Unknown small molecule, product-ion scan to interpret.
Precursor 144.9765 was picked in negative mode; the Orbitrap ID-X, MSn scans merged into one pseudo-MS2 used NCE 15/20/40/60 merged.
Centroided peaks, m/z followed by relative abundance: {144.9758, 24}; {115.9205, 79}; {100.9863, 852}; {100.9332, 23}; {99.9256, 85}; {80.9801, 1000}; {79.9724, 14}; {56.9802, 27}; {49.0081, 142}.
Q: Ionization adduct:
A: [M-H]-
Q: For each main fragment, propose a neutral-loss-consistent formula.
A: 100.9863 C4H2FS-; 80.9801 C4HS-
Q: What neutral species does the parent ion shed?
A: CO2 (carbon dioxide) to 100.9863
Q: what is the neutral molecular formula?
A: C5H3FO2S
Q: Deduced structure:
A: O=C(O)c1cc(F)cs1
